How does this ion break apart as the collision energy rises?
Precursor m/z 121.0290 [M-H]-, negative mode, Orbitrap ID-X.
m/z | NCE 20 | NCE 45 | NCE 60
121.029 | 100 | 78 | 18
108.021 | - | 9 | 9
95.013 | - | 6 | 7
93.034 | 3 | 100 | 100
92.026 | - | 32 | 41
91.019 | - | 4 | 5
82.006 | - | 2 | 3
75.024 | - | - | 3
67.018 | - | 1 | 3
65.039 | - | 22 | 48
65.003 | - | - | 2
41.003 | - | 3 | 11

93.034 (C6H5O-) becomes the base peak at high energy, while 121.029 (C7H5O2-) holds that role at low energy.
1. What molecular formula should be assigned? C7H6O2
2. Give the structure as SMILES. O=Cc1cccc(O)c1
3. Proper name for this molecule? 3-hydroxybenzaldehyde
